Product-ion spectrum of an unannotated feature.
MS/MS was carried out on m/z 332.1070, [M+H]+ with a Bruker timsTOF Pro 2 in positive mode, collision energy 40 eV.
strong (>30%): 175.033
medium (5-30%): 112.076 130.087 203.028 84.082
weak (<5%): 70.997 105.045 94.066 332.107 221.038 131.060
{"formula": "C16H17N3O3S", "name": "1-{2-[2-(pyridin-3-yl)-1,3-thiazol-4-yl]acetyl}piperidine-4-carboxylic acid", "smiles": "O=C(O)C1CCN(C(=O)Cc2csc(-c3cccnc3)n2)CC1"}
